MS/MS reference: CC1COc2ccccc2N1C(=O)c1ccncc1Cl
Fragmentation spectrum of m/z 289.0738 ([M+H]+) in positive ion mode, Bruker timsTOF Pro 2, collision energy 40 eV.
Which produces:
225.1032 56 C14H13N2O+
212.0586 3 C12H8N2O2+
195.0926 4 C13H11N2+
185.0709 10 C11H9N2O+
184.0635 16 C11H8N2O+
183.0561 19 C11H7N2O+
168.0686 6 C11H8N2+
167.0614 3
156.0684 4
155.0613 5
149.0838 7
139.9907 9 C6H3ClNO+
134.0607 22 C8H8NO+
113.0033 100 C8HO+
111.9954 5 C5H3ClN+
78.0349 7 C5H4N+
